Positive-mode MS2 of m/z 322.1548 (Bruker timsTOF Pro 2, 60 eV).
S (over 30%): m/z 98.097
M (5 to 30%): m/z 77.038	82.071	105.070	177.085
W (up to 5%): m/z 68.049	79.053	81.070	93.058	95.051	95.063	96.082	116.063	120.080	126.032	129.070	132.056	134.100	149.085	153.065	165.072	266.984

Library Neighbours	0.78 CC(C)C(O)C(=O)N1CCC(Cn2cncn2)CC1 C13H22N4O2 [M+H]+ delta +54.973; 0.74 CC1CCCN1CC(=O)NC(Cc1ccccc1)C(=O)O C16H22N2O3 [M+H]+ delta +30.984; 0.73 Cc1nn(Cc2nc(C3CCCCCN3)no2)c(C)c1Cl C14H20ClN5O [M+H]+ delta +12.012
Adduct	[M+Na]+
Formula	C17H21N3O2
Fragments	132.056 C7H6N3+, 105.070 C8H9+, 98.097 C6H12N+, 95.051 C6H7O+, 81.070 C6H9+, 77.038 C6H5+, 68.049 C4H6N+
Diagnostic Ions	77.038 = phenyl
Smiles	c1(CC(=O)N2CCCCCC2c2ncon2)cccc(C)c1
